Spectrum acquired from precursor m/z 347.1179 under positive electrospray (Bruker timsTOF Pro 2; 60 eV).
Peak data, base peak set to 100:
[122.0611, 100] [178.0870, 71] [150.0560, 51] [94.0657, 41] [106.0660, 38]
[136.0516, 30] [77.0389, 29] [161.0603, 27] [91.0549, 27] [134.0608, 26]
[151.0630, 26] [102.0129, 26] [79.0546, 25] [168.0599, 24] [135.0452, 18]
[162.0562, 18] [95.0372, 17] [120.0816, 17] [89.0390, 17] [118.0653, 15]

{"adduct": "[M+H]+", "precursor_ion": "C16H19N4O3S+", "fragments": "178.0870 C10H12NO2+, 150.0560 C8H8NO2+, 122.0611 C7H8NO+", "formula": "C16H18N4O3S", "rdbe": "10", "smiles": "CC(Sc1nncn1C1CC1)C(=O)Nc1ccc2c(c1)OCCO2"}
